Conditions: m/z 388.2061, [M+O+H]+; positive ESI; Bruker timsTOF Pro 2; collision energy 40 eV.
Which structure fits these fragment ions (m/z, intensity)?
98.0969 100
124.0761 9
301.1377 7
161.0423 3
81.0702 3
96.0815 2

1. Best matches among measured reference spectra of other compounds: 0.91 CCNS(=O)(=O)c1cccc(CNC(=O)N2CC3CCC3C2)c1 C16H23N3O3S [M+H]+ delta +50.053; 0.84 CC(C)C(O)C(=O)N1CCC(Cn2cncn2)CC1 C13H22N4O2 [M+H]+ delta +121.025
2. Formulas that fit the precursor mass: C21H29N3OS (+2.1 ppm), C26H26FN (-2.7 ppm), C18H27F2N3O3 (+5.0 ppm), C18H33N3OS2 (-7.0 ppm), C14H30FN3O7 (-7.7 ppm); 49 CHNOPSFCl formulas within 10 ppm
3. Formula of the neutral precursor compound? C21H29N3OS
4. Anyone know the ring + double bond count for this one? 9
5. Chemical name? N-[2-(1-benzothiophen-3-yl)ethyl]-4-(pyrrolidin-1-yl)azepane-1-carboxamide
6. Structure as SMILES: O=C(NCCc1csc2ccccc12)N1CCCC(N2CCCC2)CC1
